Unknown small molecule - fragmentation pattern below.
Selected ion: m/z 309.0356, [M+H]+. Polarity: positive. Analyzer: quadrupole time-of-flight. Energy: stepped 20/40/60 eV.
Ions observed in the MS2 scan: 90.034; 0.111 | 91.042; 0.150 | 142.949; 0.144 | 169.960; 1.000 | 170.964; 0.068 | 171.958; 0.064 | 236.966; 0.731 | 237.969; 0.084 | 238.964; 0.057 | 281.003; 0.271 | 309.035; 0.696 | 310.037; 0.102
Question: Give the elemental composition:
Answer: C12H13BrN4O
Question: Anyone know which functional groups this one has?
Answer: aniline nitrogen, pyridine, pyrimidine, aryl bromide
Question: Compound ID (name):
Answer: N-[(4-bromopyridin-2-yl)methyl]-6-ethoxypyrimidin-4-amine
Question: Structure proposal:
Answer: CCOc1cc(NCc2cc(Br)ccn2)ncn1
